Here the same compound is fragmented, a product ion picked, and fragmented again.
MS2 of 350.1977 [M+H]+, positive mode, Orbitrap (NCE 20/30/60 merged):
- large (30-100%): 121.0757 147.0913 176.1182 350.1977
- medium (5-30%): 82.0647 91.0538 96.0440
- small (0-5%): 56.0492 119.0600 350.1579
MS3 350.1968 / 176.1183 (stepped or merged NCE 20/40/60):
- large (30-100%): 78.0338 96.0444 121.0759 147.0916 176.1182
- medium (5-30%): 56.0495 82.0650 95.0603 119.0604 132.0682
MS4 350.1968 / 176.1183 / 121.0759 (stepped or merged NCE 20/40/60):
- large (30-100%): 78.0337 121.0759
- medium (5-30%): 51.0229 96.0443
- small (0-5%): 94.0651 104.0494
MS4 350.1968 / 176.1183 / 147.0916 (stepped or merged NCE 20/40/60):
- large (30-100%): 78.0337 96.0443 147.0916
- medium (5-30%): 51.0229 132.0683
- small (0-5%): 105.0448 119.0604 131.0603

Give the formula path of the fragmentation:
C20H24N5O+, minus C10H10N2O gives C10H14N3+, minus C3H5N gives C7H9N2+
C20H24N5O+, minus C10H10N2O gives C10H14N3+, minus CH3N gives C9H11N2+
FORMULA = C20H23N5O
SMILES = O=C(CN1CCN(c2ccccn2)CC1)N1N=CCC1c1ccccc1
